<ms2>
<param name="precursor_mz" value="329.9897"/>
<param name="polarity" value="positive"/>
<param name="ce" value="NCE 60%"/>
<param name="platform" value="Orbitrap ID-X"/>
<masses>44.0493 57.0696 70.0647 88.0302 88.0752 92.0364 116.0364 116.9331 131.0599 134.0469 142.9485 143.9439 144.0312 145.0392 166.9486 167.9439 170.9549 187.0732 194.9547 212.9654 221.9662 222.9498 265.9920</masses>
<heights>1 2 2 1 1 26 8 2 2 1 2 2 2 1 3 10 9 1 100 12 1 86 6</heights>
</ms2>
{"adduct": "[M+H]+", "fragments": "265.9920 C10H9BrN3O+; 222.9498 C8H4BrN2O+; 194.9547 C7H4BrN2+; 116.0364 C7H4N2+", "formula": "C11H12BrN3O2S", "groups": "amide, pyridine, pyrazole, aryl bromide", "smiles": "C[S+]([O-])CCNC(=O)c1ccc2c(Br)cnn2c1"}
